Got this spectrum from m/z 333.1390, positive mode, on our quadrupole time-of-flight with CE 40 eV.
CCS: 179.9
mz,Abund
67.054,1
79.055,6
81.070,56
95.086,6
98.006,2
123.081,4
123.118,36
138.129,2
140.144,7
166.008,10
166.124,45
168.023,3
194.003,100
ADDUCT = [M+H]+
FORMULA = C16H20N4O2S
SMILES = CC1CC2CCCCC2N1C(=O)Nc1nnc(-c2ccco2)s1
